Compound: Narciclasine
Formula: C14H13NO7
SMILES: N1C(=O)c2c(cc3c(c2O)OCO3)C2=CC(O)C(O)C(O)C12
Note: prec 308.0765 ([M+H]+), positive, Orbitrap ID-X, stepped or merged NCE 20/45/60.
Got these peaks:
S (> 30 %):
248.0555 [C12H10NO5+] 308.0768 [C14H14NO7+]
M (5–30 %):
158.0598 [C10H8NO+] 172.0391 [C10H6NO2+] 173.0232 [C10H5O3+] 186.0549 [C11H8NO2+] 190.0498 [C10H8NO3+] 202.0497 [C11H8NO3+] 214.0500 [C12H8NO3+] 218.0449 [C11H8NO4+] 242.0450 [C13H8NO4+] 244.0607 [C13H10NO4+]
W (≤ 5 %):
144.0442 [C9H6NO+] 146.0597 [C9H8NO+] 147.0436 [C9H7O2+] 162.0546 [C9H8NO2+] 174.0547 [C10H8NO2+] 230.0452 [C12H8NO4+] 243.0526 [C13H9NO4+]
